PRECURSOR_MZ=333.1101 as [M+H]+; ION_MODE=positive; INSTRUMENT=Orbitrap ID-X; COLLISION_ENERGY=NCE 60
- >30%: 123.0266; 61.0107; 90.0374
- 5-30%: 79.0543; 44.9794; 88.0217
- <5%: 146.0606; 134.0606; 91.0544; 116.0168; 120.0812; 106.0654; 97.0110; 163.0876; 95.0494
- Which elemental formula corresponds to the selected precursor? C17H21N2OS2+
- Interpreted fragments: 123.0266 C7H7S+; 90.0374 C3H8NS+; 61.0107 C2H5S+
- Determine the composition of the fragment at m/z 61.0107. C2H5S+
- From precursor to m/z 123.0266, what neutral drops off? C10H14N2OS
- Which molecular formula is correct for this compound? C17H20N2OS2
- Output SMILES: Cc1ccccc1NC(=O)N1CCSC(c2cccs2)CC1
